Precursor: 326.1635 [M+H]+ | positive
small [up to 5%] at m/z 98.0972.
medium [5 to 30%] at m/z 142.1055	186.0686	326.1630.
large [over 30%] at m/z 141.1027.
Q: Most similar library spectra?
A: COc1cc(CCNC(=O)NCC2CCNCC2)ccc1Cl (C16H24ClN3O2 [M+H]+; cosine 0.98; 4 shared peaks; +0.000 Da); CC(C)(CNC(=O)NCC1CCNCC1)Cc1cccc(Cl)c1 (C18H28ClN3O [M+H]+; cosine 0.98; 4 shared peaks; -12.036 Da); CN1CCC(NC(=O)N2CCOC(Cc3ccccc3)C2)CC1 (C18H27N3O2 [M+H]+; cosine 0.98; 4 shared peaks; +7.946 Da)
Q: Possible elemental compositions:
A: C12H25FN3O4P (-1.4 ppm), C16H24ClN3O2 (+1.6 ppm), C9H21ClFN9O (+6.3 ppm), C11H22ClF2N7 (-9.5 ppm); 32 CHNOPSFCl formulas within 10 ppm
Q: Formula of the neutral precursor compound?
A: C16H24ClN3O2
Q: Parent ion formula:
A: C16H25ClN3O2+
Q: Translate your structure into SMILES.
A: O=C(NCC(O)Cc1cccc(Cl)c1)NCC1CCNCC1
Q: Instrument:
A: Bruker timsTOF Pro 2
Q: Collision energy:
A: 20 eV
Q: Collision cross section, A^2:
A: 179.1
